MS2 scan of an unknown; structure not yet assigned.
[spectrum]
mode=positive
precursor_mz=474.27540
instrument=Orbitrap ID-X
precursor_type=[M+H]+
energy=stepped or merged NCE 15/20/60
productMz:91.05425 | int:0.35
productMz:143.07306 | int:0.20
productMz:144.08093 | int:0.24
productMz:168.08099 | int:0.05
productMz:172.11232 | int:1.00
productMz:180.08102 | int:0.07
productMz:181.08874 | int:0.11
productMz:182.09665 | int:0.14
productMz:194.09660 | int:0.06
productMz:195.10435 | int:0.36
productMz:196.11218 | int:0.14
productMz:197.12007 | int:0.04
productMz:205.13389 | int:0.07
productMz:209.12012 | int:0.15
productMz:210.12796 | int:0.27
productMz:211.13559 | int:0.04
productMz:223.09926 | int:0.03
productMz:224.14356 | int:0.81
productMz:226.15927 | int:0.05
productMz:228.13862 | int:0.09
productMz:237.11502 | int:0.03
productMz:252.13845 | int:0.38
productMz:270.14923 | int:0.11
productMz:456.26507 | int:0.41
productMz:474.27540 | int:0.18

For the [M+H]+ case the neutral comes to 474.27540 - 1.0073 = 473.2681 Da.
Mass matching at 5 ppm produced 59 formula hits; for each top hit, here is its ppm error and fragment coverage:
C29H35N3O3 +0.6 ppm, 100%
C22H35N9OS -0.9 ppm, 100%
C26H36FN3O4 -1.8 ppm, 100%
Fragment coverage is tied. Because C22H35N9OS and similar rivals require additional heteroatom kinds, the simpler C29H35N3O3 is chosen (+0.6 ppm; RDBE 14).
Top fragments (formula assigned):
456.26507 C29H34N3O2+, loss of water (H2O)
252.13845 C17H18NO+, loss of C12H18N2O2
224.14356 C16H18N+, loss of C13H18N2O3
195.10435 C14H13N+, loss of C15H23N2O3
172.11232 C12H14N+, loss of C17H22N2O3
Substructures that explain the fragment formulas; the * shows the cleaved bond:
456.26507 *CCc1c(C(*)(CC)CC(=O)NCC2CC(=O)N(Cc3ccccc3)C2)[nH]c2c(CC)cccc12
172.11232 *CCc1c(*)[nH]c2c(CC)cccc12
Everything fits CCc1cccc2c3c([nH]c12)C(CC)(CC(=O)NCC1CC(=O)N(Cc2ccccc2)C1)OCC3, a C29H35N3O3 molecule.
